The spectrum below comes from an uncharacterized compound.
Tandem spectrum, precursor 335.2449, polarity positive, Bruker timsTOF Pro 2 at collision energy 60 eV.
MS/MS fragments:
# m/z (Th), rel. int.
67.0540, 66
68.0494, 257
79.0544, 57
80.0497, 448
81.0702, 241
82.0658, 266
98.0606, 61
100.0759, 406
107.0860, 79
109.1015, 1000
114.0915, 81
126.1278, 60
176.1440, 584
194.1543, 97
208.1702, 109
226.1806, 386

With [M+H]+ as the ion type, we get M = 335.2449 - 1.0073 = 334.2376.
Formula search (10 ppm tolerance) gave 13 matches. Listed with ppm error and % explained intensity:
C15H31FN4O3 -1.2 ppm, 66%
C18H30N4O2 +2.2 ppm, 98%
C16H35N2O3P -2.7 ppm, 66%
C11H27FN10O +6.9 ppm, 89%
C23H30N2 -9.8 ppm, 71%
Selected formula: C18H30N4O2 (error +2.2 ppm, RDBE 6).
With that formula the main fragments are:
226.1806 C13H24NO2+, loss of C5H7N3
176.1440 C12H18N+, loss of C6H13N3O2
109.1015 C8H13+, loss of C10H18N4O2
100.0759 C5H10NO+, loss of C13H21N3O
82.0658 C5H8N+, loss of C13H23N3O2
80.0497 C5H6N+, loss of C13H25N3O2
68.0494 C4H6N+, loss of C14H25N3O2
The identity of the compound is OC1(CN2CC(OC)CC2c2nnc3n2CCC3)CCC(C)CC1, formula C18H30N4O2.
